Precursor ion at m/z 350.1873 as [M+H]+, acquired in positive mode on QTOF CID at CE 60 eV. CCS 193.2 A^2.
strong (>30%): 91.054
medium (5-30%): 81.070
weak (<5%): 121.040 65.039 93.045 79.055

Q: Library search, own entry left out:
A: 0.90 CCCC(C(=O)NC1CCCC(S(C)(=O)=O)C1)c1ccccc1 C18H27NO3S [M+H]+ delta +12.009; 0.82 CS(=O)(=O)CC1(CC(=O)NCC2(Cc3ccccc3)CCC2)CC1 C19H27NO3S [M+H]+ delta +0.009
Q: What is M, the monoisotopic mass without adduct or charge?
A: 349.1790
Q: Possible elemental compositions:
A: C21H23N3O2 (+2.9 ppm), C13H24F5N3O2 (+3.3 ppm), C14H28N3O5P (+9.6 ppm); 38 CHNOPSFCl formulas within 10 ppm
Q: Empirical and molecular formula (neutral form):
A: C21H23N3O2
Q: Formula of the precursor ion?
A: C21H24N3O2+
Q: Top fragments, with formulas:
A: 121.040 C6H5N2O+; 91.054 C7H7+; 81.070 C6H9+
Q: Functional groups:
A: amide, benzene ring, pyridine
Q: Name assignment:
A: N-benzyl-N-methyl-6-(1-methylcyclopent-2-ene-1-amido)pyridine-3-carboxamide
Q: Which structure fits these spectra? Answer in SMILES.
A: c1cccc(CN(C)C(=O)c2ccc(NC(=O)C3(C)C=CCC3)nc2)c1
